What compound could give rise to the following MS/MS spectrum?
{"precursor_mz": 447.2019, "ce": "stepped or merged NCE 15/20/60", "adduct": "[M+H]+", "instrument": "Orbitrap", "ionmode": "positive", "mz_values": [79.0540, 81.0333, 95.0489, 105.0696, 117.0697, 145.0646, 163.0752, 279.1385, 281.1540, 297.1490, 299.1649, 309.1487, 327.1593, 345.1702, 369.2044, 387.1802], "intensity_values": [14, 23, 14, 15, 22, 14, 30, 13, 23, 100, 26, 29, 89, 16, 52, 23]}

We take [M+H]+, so the intact neutral weighs 447.2019 - 1.0073 = 446.1946 Da.
My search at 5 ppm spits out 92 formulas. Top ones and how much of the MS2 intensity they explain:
C17H30N6O6S -0.3 ppm, 100%
C24H30O8 +1.2 ppm, 100%
C25H26N4O4 -1.8 ppm, 100%
Tie-break: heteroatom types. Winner C24H30O8 (+1.2 ppm, RDBE 10); runner-up C25H26N4O4 needs more element kinds.
Can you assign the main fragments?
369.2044 C23H29O4+, loss of CH2O4
327.1593 C20H23O4+, loss of C4H8O4
309.1487 C20H21O3+, loss of C4H10O5
299.1649 C19H23O3+, loss of C5H8O5
297.1490 C19H21O3+, loss of C5H10O5
281.1540 C19H21O2+, loss of C5H10O6
163.0752 C10H11O2+, loss of C14H20O6
Rough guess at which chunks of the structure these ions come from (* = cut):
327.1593 *CC12C(=O)CC(C)C3(CC(c4ccoc4)OC3*)C1CCCC21CO1
Confirmed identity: Gnaphalidin, C24H30O8, C12(COC(C)=O)C(=O)CC(C)C3(CC(c4ccoc4)OC3OC(C)=O)C1CCCC21CO1
